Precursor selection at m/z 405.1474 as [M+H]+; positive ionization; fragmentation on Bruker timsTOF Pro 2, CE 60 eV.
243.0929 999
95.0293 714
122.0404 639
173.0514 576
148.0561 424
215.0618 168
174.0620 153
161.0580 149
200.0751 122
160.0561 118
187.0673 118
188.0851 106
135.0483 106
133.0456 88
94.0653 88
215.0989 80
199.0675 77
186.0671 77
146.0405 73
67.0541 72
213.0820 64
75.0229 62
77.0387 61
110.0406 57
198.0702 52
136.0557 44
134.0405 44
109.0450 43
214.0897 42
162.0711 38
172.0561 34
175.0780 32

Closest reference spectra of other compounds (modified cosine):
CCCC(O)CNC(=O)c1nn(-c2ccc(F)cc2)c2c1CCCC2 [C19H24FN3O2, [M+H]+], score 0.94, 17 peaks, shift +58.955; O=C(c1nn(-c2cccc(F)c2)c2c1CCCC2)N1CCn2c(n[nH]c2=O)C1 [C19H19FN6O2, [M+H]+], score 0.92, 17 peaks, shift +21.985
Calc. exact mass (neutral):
404.1397
Give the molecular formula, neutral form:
C21H17FN6O2
Key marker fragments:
77.0387 = phenyl
Identify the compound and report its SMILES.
c1(C(=O)Oc2ccc(-n3cnnn3)cc2)nn(-c2ccc(F)cc2)c2c1CCCC2
